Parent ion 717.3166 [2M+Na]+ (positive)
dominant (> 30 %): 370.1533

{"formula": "C21H21N3O2", "fragments": "370.1533 C21H21N3NaO2+", "instrument": "Bruker timsTOF Pro 2", "collision_energy": "stepped 20/40/60 eV", "ccs": "274.6"}
